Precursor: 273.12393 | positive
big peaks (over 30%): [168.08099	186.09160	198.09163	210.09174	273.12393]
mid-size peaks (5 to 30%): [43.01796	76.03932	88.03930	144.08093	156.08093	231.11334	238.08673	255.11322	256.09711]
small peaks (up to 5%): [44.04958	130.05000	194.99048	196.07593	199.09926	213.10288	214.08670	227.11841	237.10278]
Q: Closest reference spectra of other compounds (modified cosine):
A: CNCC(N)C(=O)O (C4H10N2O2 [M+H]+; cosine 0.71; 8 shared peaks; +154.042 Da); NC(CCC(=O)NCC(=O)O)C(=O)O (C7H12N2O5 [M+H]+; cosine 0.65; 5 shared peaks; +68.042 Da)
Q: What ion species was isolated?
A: [M+H]+
Q: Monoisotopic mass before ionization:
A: 272.1161
Q: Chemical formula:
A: C15H16N2O3
Q: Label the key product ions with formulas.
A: 256.09711 C15H14NO3+; 210.09174 C14H12NO+; 198.09163 C13H12NO+; 186.09160 C12H12NO+; 168.08099 C12H10N+; 156.08093 C11H10N+; 88.03930 C3H6NO2+; 76.03932 C2H6NO2+
Q: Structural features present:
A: carboxylic acid, ketone, primary amine, aniline nitrogen, benzene ring
Q: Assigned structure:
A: c12ccc(C(C)=O)cc1ccc(NCC(N)C(=O)O)c2
Q: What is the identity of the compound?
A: L-ANAP
Q: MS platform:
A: Orbitrap ID-X
Q: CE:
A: NCE 20%
